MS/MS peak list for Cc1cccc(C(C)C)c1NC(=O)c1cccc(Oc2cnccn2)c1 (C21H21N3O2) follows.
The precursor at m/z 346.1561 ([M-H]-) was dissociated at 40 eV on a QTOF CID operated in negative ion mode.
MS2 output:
	95.024 100 = C4H3N2O-
	198.043 7 = C11H6N2O2-
	174.092 6 = C11H12NO-
	169.041 4 = C10H5N2O-
	171.057 4 = C10H7N2O-
	346.157 3 = C21H20N3O2-
CCS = 203.3
